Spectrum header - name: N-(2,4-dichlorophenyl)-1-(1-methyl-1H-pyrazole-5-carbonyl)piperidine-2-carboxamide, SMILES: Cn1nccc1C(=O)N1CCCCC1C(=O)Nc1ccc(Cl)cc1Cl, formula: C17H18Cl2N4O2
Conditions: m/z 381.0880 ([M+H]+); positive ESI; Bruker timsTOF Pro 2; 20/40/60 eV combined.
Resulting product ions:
84.081 5 C5H10N+
109.040 100 C5H5N2O+
192.114 56 C10H14N3O+
220.108 15 C11H14N3O2+
381.088 11 C17H19Cl2N4O2+
CCS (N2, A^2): 192.8
